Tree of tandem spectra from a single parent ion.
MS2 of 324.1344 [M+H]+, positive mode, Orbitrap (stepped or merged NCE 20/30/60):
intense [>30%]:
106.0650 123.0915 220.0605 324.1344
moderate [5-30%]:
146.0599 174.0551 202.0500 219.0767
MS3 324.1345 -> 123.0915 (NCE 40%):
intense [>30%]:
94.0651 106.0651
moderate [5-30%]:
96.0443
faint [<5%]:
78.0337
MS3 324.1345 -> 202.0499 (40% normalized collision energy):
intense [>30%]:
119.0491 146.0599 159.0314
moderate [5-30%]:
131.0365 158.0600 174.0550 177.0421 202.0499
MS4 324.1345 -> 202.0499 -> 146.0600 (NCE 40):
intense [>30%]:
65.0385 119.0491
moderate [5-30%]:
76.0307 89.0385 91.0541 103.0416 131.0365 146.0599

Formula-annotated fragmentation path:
C18H18N3O3+ -(C11H7NO3)-> C7H11N2+
C18H18N3O3+ -(C7H10N2)-> C11H8NO3+ -(C2O2)-> C9H8NO+
formula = C18H17N3O3
smiles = COc1ccc2c(=O)c(C(=O)NCCc3ccccn3)c[nH]c2c1
